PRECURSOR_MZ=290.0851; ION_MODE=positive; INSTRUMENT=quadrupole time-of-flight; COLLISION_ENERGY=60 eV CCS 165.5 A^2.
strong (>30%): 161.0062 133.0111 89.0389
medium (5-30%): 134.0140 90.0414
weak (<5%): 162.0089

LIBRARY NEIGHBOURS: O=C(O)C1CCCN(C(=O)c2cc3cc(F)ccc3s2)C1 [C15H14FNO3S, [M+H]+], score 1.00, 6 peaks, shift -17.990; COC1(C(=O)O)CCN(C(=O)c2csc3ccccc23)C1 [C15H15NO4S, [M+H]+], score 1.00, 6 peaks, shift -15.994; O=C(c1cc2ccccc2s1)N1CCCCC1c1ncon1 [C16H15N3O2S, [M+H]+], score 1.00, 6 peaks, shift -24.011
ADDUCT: [M+H]+
FORMULA: C15H15NO3S
SMILES: O=C(O)C1CCN(C(=O)c2csc3ccccc23)CC1
